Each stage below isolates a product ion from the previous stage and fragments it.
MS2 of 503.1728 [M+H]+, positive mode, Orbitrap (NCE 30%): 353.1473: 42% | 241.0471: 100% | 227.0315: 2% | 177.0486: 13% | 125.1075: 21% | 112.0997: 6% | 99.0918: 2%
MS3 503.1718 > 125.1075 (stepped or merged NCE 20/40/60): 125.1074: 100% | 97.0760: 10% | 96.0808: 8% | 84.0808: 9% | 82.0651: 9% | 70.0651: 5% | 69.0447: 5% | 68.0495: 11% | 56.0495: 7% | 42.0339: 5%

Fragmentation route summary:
C23H31N6OS3+ -(C16H18N4OS3)-> C7H13N2+
Give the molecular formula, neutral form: C23H30N6OS3
Which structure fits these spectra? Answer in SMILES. CSc1cc(C)nc(SC)c1NC(=O)CN1CCN(CCSc2nc3ccccc3[nH]2)CC1
